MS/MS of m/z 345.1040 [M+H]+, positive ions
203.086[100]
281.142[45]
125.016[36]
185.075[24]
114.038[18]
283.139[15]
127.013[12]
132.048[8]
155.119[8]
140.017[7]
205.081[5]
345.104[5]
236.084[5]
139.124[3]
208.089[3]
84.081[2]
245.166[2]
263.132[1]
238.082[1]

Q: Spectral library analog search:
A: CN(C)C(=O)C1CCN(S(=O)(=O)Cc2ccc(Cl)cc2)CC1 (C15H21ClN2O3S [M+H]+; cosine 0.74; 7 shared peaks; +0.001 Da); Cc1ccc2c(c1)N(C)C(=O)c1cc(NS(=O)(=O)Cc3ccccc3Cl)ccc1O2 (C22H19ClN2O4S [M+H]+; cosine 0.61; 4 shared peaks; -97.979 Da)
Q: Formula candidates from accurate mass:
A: C15H21ClN2O3S (+1.7 ppm), C7H17ClF4N6O3 (-5.7 ppm), C11H23Cl2N4O2P (+9.2 ppm); 96 CHNOPSFCl formulas within 10 ppm
Q: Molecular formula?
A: C15H21ClN2O3S
Q: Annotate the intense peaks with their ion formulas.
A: 203.086 C8H15N2O2S+, 185.075 C8H13N2OS+, 155.119 C8H15N2O+, 140.017 C6H6NOS+, 139.124 C8H15N2+, 132.048 C5H10NOS+, 125.016 C7H6Cl+, 114.038 C5H8NS+
Q: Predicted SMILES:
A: CCNC(=O)C1CCCN(S(=O)(=O)Cc2ccccc2Cl)C1
Q: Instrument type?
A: Bruker timsTOF Pro 2
Q: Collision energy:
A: 20 eV
Q: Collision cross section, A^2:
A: 173.0
